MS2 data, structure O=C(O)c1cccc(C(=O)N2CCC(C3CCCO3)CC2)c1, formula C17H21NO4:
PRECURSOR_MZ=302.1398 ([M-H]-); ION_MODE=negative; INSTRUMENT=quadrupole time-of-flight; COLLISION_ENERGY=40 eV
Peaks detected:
120.045 (6, C7H6NO-), 188.108 (8, C12H14NO-), 216.104 (7, C13H14NO2-), 258.151 (100, C16H20NO2-)
Ion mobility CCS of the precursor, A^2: 182.5
